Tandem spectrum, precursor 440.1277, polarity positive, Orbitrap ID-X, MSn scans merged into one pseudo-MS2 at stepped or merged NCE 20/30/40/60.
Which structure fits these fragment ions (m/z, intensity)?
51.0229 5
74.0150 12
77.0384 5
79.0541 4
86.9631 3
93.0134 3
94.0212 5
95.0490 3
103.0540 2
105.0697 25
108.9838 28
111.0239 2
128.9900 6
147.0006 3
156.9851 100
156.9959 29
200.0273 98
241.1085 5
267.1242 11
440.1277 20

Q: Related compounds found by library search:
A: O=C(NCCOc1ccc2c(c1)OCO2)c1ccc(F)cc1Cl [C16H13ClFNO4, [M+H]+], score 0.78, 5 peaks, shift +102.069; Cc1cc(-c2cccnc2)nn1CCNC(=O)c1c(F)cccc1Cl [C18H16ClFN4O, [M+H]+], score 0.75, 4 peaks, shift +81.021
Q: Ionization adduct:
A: [M+H]+
Q: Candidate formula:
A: C22H19ClFN5O2
Q: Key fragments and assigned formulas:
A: 267.1242 C15H15N4O+; 200.0273 C9H8ClFNO+; 156.9851 C7H3ClFO+; 108.9838 C6H2Cl+; 105.0697 C8H9+
Q: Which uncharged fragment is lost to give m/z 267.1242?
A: C7H5ClFNO
Q: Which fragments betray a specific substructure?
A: 77.0384 = phenyl
Q: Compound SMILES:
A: Cc1cccc(Cn2cnc3c(cnn3CCNC(=O)c3c(F)cccc3Cl)c2=O)c1
